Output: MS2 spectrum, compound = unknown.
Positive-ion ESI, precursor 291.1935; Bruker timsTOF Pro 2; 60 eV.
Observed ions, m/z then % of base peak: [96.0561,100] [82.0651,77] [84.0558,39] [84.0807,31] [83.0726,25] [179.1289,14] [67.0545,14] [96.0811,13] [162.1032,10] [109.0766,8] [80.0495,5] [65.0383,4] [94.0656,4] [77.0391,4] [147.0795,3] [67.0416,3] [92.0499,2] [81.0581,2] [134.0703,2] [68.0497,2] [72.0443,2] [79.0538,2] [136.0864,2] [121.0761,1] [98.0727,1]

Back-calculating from [M+H]+, 291.1935 - 1.0073 yields a neutral mass of 290.1862 Da.
Only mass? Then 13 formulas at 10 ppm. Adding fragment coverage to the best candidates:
C11H23FN6O2 -1.5 ppm, 93%
C14H22N6O +2.5 ppm, 100%
C12H27N4O2P -3.2 ppm, 90%
Preferred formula C14H22N6O -- +2.5 ppm, RDBE 7, strongest fragment support.
Fragment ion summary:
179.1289 C9H15N4+, loss of C5H8N2O
162.1032 C9H12N3+, loss of C5H11N3O
96.0811 C6H10N+, loss of C8H13N5O
96.0561 C4H6N3+, loss of C10H17N3O
84.0807 C5H10N+, loss of C9H13N5O
84.0558 C3H6N3+, loss of C11H17N3O
83.0726 C5H9N+, loss of C9H14N5O
82.0651 C5H8N+, loss of C9H15N5O
67.0545 C5H7+, loss of C9H16N6O
Identified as [nH]1nc(C)nc1CNC1(c2noc(C(C)C)n2)CCCC1 (molecular formula C14H22N6O).
